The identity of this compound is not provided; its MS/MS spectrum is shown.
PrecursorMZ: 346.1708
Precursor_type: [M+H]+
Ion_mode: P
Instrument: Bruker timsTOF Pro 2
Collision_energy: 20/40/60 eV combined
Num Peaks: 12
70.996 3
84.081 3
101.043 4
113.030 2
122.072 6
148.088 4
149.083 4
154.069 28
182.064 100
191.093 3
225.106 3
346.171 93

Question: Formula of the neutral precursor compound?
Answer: C17H23N5OS
Question: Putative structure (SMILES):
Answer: CCCCc1nc(C)c(C(=O)N2CCN(c3ncccn3)CC2)s1
Question: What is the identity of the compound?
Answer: 2-[4-(2-butyl-4-methyl-1,3-thiazole-5-carbonyl)piperazin-1-yl]pyrimidine
